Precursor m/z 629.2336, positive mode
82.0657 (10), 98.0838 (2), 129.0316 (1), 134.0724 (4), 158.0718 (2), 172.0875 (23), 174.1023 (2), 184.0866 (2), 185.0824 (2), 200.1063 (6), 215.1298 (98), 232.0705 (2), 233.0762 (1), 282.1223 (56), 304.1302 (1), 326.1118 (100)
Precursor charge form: [2M+Na]+. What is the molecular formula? C15H17N3O4. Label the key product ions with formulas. 326.1118 C15H17N3NaO4+; 282.1223 C14H17N3NaO2+; 82.0657 C5H8N+. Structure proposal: Cc1nn(CC(=O)N2CCC(Oc3ccccc3)C2)c(=O)o1. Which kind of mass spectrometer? Bruker timsTOF Pro 2. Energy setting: 60 eV. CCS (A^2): 241.7.
